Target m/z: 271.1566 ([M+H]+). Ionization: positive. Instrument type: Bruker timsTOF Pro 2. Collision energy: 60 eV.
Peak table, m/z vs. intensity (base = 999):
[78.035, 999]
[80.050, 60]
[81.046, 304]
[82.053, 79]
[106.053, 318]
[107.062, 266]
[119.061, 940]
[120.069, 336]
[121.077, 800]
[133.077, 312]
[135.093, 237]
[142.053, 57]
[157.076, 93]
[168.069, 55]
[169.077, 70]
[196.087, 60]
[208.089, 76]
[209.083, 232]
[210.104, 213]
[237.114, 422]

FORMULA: C15H18N4O
SMILES: CN(CC1CCn2ccnc2C1)C(=O)c1ccccn1
